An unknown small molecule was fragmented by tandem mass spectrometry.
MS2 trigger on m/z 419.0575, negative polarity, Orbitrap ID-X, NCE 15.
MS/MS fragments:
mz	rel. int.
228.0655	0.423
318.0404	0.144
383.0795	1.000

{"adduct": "[M+Cl]-", "neutral_mass": "384.0877", "fragments": "383.0795 C20H16ClN2O4-; 228.0655 C13H10NO3-", "formula": "C20H17ClN2O4", "smiles": "COC(=O)C(Cc1cc(=O)[nH]c2ccccc12)NC(=O)c1ccc(Cl)cc1", "name": "Rebamipide methyl ester"}
